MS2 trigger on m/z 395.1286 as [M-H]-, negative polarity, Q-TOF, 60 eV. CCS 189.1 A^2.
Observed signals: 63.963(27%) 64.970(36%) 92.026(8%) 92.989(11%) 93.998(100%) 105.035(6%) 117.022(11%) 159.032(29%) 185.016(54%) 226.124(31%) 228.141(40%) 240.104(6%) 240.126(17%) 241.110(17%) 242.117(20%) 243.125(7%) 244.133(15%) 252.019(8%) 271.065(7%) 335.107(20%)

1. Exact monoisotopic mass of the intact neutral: 396.1355
2. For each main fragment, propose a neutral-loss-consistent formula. 335.107 C16H19N2O4S-, 244.133 C15H18NO2-, 242.117 C15H16NO2-, 228.141 C15H18NO-, 226.124 C15H16NO-, 93.998 CH4NO2S-, 64.970 HO2S-, 63.963 O2S-
3. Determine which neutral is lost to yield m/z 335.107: C2H4O2
4. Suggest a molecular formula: C18H24N2O6S
5. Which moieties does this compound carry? carboxylic acid, amide, methoxy, sulfonamide, benzene ring, pyrrolidine
6. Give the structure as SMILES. CNS(=O)(=O)c1cc(C(=O)N2C(C(=O)O)CC3CCCCC32)ccc1OC
